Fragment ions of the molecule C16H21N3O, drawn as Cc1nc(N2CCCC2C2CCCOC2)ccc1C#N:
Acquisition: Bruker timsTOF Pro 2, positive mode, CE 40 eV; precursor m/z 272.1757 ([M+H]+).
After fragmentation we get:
S [> 30 %] | 186.103
M [5–30 %] | 117.045, 146.072, 160.088, 272.176
W [≤ 5 %] | 77.039, 93.070, 134.072, 158.073, 171.079, 172.088, 184.088
Ion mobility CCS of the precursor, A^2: 162.8
